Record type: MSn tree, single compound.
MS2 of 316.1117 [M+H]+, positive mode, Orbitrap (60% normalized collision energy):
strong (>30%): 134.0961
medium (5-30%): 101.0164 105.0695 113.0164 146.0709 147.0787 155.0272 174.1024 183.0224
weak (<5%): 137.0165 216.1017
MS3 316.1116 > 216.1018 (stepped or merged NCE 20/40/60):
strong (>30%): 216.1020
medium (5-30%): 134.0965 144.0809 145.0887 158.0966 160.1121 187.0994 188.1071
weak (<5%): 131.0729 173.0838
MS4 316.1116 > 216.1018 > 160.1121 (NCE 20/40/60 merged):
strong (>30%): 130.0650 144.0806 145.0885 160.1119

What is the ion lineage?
C16H18N3O2S+ -(C3H4N2S)-> C13H14NO2+ -(C2O2)-> C11H14N+
Formula: C16H17N3O2S
Smiles: Cc1ccc(N2CC(C(=O)Nc3nccs3)CC2=O)c(C)c1
Name: 1-(2,4-dimethylphenyl)-5-oxo-N-(1,3-thiazol-2-yl)pyrrolidine-3-carboxamide
